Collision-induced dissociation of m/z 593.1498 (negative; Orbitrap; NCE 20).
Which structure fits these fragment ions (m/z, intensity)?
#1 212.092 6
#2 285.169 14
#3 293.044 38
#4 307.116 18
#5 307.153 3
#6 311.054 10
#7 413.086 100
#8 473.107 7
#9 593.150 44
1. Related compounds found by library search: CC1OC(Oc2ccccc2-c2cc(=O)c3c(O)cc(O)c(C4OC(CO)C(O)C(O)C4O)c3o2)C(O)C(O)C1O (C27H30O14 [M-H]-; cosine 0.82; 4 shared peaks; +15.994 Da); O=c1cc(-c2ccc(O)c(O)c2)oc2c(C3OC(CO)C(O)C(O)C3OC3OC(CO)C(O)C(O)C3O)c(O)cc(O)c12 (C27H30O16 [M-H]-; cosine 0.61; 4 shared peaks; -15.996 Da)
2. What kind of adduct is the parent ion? [M-H]-
3. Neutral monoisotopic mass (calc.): 594.1585
4. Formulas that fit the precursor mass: C27H30O15 (-2.3 ppm), C25H37ClFN2O5PS2 (+2.8 ppm), C24H33ClF2N4O5S2 (+3.7 ppm), C28H22N10O4S (+4.1 ppm); 448 CHNOPSFCl formulas within 5 ppm
5. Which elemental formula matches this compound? C27H30O15
6. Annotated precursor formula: C27H29O15-
7. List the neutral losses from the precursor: C6H12O6 (a hexose) to 413.086
8. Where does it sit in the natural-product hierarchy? Shikimates and Phenylpropanoids / Flavonoids / Flavones
9. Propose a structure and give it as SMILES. O=c1cc(-c2ccc(O)cc2)oc2c(C3OC(CO)C(O)C(O)C3OC3OC(CO)C(O)C(O)C3O)c(O)cc(O)c12
10. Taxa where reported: Cannabis sativa, Trollius ledebouri, Adonis aleppica
